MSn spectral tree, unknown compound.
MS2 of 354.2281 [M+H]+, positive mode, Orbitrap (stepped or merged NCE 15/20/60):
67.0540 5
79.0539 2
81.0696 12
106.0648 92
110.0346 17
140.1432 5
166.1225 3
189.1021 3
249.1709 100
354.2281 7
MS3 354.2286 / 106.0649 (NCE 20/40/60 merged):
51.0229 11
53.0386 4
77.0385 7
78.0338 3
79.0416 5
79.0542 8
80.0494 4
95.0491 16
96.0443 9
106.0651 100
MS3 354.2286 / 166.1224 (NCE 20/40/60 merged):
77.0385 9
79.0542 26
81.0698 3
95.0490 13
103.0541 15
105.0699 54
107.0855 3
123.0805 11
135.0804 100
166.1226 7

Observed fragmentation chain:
C20H28N5O+, minus C13H20N4O gives C7H8N+
C20H28N5O+, minus C10H12N4 gives C10H16NO+
- What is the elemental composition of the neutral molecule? C20H27N5O
- Putative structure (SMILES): CC1CCN(C(=O)Nc2ccn(CCc3ccncc3)n2)CC12CCC2
